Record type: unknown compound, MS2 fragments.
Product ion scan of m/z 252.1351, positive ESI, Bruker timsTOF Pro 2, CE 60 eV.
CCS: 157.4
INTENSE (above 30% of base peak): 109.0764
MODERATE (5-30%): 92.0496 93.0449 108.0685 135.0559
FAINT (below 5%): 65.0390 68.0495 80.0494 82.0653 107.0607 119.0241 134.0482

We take [M+H]+, so the intact neutral weighs 252.1351 - 1.0073 = 251.1278 Da.
Elemental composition C12H17N3O3 (+3.3 ppm, RDBE 6), picked from 8 formulas within 10 ppm.
Consistent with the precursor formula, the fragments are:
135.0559 C7H7N2O+, loss of C5H11NO2
109.0764 C6H9N2+, loss of C6H9NO3
108.0685 C6H8N2+, loss of C6H10NO3
93.0449 C5H5N2+, loss of C7H13NO3
92.0496 C6H6N+, loss of C6H12N2O3
Substructure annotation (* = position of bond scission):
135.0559 *C(=O)Nc1ccnc(C)c1
109.0764 *Nc1ccnc(C)c1
108.0685 *Nc1ccnc(C)c1
93.0449 *Nc1ccnc(*)c1
Formula C12H17N3O3 - structure Cc1cc(NC(=O)NC2(CO)CCOC2)ccn1.
